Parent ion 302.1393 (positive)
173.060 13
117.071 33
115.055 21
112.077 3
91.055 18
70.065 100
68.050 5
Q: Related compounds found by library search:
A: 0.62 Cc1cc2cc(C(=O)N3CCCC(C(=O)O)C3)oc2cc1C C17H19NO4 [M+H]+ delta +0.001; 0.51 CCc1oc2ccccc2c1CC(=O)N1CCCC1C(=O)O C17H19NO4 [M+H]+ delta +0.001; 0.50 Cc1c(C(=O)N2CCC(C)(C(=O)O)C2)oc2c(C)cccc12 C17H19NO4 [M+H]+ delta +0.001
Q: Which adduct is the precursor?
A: [M+H]+
Q: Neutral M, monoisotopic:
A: 301.1314
Q: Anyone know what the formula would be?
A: C17H19NO4
Q: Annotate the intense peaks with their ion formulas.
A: 173.060 C11H9O2+, 117.071 C9H9+, 115.055 C9H7+, 70.065 C4H8N+, 68.050 C4H6N+
Q: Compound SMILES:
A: CC(=O)N1CCC(OC(=O)c2cc3cc(C)c(C)cc3o2)C1
Q: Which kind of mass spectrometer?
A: Bruker timsTOF Pro 2
Q: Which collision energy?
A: 60 eV
Q: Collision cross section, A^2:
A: 182.0
